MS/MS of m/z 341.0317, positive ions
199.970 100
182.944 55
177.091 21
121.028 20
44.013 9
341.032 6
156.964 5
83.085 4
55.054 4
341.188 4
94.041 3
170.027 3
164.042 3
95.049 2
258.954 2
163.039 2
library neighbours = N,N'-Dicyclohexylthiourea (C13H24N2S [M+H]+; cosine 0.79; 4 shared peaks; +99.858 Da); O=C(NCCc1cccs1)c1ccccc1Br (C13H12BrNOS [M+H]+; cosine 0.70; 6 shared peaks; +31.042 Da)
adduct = [M+H]+
neutral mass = 340.0245
formula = C14H17BrN2OS
fragments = 199.970 C7H7BrNO+, 182.944 C7H4BrO+, 156.964 C6H6Br+, 83.085 C6H11+, 55.054 C4H7+, 44.013 CH2NO+
groups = amide; benzene ring; aryl bromide
smiles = O=C(NC(=S)NC1CCCCC1)c1ccccc1Br
instrument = Orbitrap ID-X
collision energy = stepped or merged NCE 20/30/60
